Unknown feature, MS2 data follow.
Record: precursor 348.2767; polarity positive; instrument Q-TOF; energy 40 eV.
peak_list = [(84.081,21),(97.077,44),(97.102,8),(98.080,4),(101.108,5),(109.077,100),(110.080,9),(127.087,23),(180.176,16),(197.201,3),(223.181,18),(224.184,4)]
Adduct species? [M+H]+. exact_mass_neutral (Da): 347.2685. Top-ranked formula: C19H33N5O. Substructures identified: tertiary amine; urea; piperidine; pyrazole. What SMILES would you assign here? Cc1c(CNC(=O)NC2CCN(C3CCC(C)CC3)CC2)cnn1C. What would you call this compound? 3-[(1,5-dimethyl-1H-pyrazol-4-yl)methyl]-1-[1-(4-methylcyclohexyl)piperidin-4-yl]urea.
